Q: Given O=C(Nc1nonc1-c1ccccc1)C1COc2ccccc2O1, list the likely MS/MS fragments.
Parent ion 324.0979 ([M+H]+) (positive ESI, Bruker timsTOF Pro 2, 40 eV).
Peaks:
77.0386 58 C6H5+
79.0543 6 C6H7+
103.0421 4 C7H5N+
105.0339 16 C7H5O+
105.0572 3 C7H7N+
107.0495 20 C7H7O+
109.0288 4 C6H5O2+
120.0447 11 C7H6NO+
133.0522 10 C8H7NO+
135.0447 100 C8H7O2+
158.0842 3
185.0711 3
186.0777 6
